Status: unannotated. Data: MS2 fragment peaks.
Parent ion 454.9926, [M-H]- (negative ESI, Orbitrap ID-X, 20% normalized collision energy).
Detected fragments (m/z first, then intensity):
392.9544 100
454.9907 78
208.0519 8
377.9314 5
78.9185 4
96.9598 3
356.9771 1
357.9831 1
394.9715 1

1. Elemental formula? C17H15BrClFN4O3
2. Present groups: amide; alcohol; aniline nitrogen; benzene ring; imidazole; aryl fluoride; aryl chloride
3. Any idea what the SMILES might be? Cn1cnc2c(F)c(Nc3ccc(Br)cc3Cl)c(C(=O)NOCCO)cc21
4. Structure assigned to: Selumetinib
